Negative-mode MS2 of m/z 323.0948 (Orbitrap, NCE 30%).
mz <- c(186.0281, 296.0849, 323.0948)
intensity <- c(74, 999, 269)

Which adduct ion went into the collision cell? [M-H]-
Formulas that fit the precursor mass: C11H21ClN4O3S (-0.7 ppm), C14H17ClF4N2 (+1.3 ppm), C9H15ClF2N8O (-1.4 ppm), C19H17ClN2O (-2.7 ppm), C12H16F4N4S (-3.4 ppm); 36 CHNOPSFCl formulas within 5 ppm
Elemental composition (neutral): C19H17ClN2O
Name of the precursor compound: 4-chloro-N-[4-(1-cyanocyclopentyl)phenyl]benzamide
Putative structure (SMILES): N#CC1(c2ccc(NC(=O)c3ccc(Cl)cc3)cc2)CCCC1
